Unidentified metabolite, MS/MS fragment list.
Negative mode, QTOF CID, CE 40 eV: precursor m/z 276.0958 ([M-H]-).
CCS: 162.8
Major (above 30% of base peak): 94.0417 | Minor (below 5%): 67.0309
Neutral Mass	277.1027
Precursor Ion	C14H12F2N3O-
Formula	C14H13F2N3O
Rdbe	9
Smiles	O=C(CCCc1ccc(F)c(F)c1)Nc1cnccn1
